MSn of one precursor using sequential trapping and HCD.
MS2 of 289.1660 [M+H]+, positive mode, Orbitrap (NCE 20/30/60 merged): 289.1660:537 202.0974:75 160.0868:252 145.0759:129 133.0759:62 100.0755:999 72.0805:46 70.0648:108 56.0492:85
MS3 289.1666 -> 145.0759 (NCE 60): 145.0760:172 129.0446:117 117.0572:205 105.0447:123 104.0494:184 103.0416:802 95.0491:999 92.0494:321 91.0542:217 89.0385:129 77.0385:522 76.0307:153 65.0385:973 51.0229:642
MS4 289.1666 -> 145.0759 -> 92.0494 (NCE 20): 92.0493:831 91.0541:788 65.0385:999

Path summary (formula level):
C15H21N4O2+ -(C6H12N2O2)-> C9H9N2+ -(C3H3N)-> C6H6N+
FORMULA	C15H20N4O2
NAME	N-[(1-methylbenzimidazol-2-yl)methyl]-2-morpholin-4-ylacetamide
SMILES	Cn1c(CNC(=O)CN2CCOCC2)nc2ccccc21
